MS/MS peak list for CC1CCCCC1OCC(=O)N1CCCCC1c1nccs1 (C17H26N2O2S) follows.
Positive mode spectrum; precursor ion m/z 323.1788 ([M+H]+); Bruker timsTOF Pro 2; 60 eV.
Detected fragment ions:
- low, 0-5%: 96.0814, 97.1019, 112.0217, 140.0531, 142.0866
- mid, 5-30%: 70.0660, 100.0221, 123.0141, 124.0217, 136.0221, 137.0297, 150.0378
- high, 30-100%: 84.0815, 86.0066, 98.0064, 152.0532
